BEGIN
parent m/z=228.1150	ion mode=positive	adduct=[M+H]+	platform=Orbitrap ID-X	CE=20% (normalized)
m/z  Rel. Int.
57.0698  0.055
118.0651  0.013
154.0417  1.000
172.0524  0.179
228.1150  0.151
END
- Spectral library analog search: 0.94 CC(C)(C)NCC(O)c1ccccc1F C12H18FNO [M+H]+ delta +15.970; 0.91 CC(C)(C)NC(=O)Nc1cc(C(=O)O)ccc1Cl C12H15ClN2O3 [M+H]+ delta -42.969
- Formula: C12H18ClNO
- Top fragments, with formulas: 172.0524 C8H11ClNO+, 154.0417 C8H9ClN+, 57.0698 C4H9+
- Rings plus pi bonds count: 4
- Structure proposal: OC(CNC(C)(C)C)c1ccccc1Cl
